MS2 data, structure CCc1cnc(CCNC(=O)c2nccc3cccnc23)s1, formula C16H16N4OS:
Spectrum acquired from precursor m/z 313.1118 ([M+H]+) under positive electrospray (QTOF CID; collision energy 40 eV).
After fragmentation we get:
intense (>30%): 129.0452 [C8H5N2+],140.0533 [C7H10NS+]. moderate (5-30%): 87.0268,125.0298 [C6H7NS+],157.0401 [C9H5N2O+],174.0667 [C9H8N3O+]. faint (<5%): 102.0341,147.0557.
CCS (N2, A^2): 172.6
